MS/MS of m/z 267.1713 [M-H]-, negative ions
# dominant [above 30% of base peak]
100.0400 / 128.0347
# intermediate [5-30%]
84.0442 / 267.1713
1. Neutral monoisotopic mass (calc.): 268.1787
2. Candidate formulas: C14H24N2O3 (-0.4 ppm), C11H25FN2O4 (-4.7 ppm), C7H21FN8O2 (+5.3 ppm), C12H23F3N2O (+8.7 ppm), C10H20N8O (+9.6 ppm); 11 CHNOPSFCl formulas within 10 ppm
3. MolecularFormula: C14H24N2O3
4. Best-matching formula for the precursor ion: C14H23N2O3-
5. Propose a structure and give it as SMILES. CN(CC(=O)O)CC(=O)N1CCCC2CCCCC21
6. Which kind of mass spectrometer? Bruker timsTOF Pro 2
7. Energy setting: stepped 20/40/60 eV
8. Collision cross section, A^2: 178.9
